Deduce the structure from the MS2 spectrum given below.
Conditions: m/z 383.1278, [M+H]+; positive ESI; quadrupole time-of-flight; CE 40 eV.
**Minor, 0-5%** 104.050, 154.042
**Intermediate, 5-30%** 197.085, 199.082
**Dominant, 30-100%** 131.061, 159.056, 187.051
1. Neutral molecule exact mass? 382.1197
2. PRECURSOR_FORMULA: C20H20ClN4O2+
3. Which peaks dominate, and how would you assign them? 197.085 C10H14ClN2+; 187.051 C10H7N2O2+; 159.056 C9H7N2O+; 154.042 C8H9ClN+; 131.061 C8H7N2+
4. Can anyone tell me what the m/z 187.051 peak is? C10H7N2O2+
5. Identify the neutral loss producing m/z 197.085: C10H6N2O2
6. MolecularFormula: C20H19ClN4O2
7. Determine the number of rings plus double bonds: 13
8. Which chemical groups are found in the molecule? amide, aniline nitrogen, benzene ring, piperazine, aryl chloride
9. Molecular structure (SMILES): O=C(Cn1c(=O)cnc2ccccc21)N1CCN(c2cccc(Cl)c2)CC1
